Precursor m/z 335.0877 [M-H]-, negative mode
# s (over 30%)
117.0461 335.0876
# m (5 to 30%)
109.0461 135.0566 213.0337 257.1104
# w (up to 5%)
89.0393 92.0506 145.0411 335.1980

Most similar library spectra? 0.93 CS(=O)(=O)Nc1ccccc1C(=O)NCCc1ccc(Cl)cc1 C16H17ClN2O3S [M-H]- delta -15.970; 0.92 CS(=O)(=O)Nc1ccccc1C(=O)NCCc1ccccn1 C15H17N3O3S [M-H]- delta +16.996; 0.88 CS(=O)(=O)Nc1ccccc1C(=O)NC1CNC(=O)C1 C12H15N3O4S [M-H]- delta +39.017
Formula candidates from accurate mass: C11H20F3O6P (0.0 ppm), C10H17ClN6O5 (+0.2 ppm), C11H20F4N2OS2 (-1.0 ppm), C16H17FN2O3S (+1.7 ppm), C12H21F4O2PS (+4.1 ppm); 94 CHNOPSFCl formulas within 10 ppm
From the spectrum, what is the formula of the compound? C16H17FN2O3S
Calculated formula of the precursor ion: C16H16FN2O3S-
Translate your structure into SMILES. CS(=O)(=O)Nc1ccccc1C(=O)NCCc1cccc(F)c1
Instrument: Bruker timsTOF Pro 2
Which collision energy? stepped 20/40/60 eV
CCS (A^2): 176.1
